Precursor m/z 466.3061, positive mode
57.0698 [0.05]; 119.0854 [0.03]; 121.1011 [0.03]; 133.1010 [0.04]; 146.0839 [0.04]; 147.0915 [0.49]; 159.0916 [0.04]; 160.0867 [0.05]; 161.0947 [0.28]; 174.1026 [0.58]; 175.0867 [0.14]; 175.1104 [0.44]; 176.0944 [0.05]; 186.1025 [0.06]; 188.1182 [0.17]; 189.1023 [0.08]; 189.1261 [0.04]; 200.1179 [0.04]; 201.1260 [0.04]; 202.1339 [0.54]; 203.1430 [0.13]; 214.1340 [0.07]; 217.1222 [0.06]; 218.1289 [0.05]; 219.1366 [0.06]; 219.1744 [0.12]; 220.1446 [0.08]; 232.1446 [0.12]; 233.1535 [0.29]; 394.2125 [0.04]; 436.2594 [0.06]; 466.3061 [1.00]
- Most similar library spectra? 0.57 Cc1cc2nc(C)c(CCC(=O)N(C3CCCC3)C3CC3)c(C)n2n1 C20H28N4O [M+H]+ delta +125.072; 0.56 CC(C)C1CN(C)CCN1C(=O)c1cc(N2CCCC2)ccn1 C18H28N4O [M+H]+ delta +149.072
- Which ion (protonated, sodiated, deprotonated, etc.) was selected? [M+H]+
- Formula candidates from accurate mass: C28H39N3O3 (-0.7 ppm), C22H40N7O2P (+1.5 ppm), C18H40ClF4N7 (+4.0 ppm); 31 CHNOPSFCl formulas within 5 ppm
- Which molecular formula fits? C28H39N3O3
- Can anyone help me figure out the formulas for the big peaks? 233.1535 C15H21O2+; 202.1339 C12H16N3+; 175.1104 C10H13N3+; 174.1026 C10H12N3+; 147.0915 C9H11N2+
- Can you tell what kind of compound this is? Organic oxygen compounds > Organooxygen compounds > Carbonyl compounds
- Tentative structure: Cc1cc2nc(NCCCO)n(CC(=O)c3cc(C(C)(C)C)c(O)c(C(C)(C)C)c3)c2cc1C
- MS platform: Orbitrap ID-X
- Which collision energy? NCE 20/60/75 merged
